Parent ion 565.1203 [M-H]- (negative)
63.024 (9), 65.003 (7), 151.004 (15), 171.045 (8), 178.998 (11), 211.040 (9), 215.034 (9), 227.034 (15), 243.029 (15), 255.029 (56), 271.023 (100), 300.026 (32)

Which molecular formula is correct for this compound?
C25H26O15
In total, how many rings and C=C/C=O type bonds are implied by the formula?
13
Compound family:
Flavonoid glycosides
How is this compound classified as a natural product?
Shikimates and Phenylpropanoids; Flavonoids
Which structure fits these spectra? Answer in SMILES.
O=c1c(OC2OC(CO)C(O)C2OC2OCC(O)C(O)C2O)c(-c2ccc(O)c(O)c2)oc2cc(O)cc(O)c12
So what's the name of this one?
Quercetin 3-xylosyl-(1->2)-alpha-L-arabinofuranoside
Where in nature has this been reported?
Persoonia gunnii, Cenarrhenes nitida, Bellendena montana, Andromeda polifolia
Instrument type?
Orbitrap ID-X, MSn scans merged into one pseudo-MS2
CE:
merged NCE 20/40/45/60
